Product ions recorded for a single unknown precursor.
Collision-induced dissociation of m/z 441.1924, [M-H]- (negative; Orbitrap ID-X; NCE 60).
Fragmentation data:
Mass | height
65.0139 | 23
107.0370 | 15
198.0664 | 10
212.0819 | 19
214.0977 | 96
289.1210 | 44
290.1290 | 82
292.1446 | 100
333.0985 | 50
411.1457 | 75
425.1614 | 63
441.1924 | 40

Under [M-H]-, neutral M equals 441.1924 + 1.0073 = 442.1997 Da.
Formula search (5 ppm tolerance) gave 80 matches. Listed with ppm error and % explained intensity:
C22H30F3N2O2P -0.1 ppm, 92%
C21H27ClN8O +0.1 ppm, 100%
C16H24F2N10O3 -0.9 ppm, 100%
C26H26N4O3 -1.8 ppm, 100%
C17H28FN8O3P -2.1 ppm, 100%
Equal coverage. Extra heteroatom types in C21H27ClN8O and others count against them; C26H26N4O3 stands (-1.8 ppm, RDBE 16).
Sub-formulas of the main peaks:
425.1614 C25H21N4O3-, loss of CH4
411.1457 C24H19N4O3-, loss of C2H6
292.1446 C18H18N3O-, loss of C8H7NO2
290.1290 C18H16N3O-, loss of C8H9NO2
214.0977 C12H12N3O-, loss of C14H13NO2
212.0819 C12H10N3O-, loss of C14H15NO2
65.0139 C3HN2-, loss of C23H24N2O3
Conclusion: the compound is COc1cccc(NC(=O)c2cnn3c2NC2=C(C(=O)CC(C)(C)C2)C3c2ccccc2)c1, formula C26H26N4O3.
Stereo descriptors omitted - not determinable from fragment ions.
